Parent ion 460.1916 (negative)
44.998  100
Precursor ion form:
[M+HCOO]-
Neutral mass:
415.1930
Anyone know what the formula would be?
C22H29N3O3S
Proposed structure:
O=C(CSc1cn(CC(=O)N2CCOCC2)c2ccccc12)N1CCCCCC1
MS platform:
Orbitrap ID-X
CE:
NCE 15%
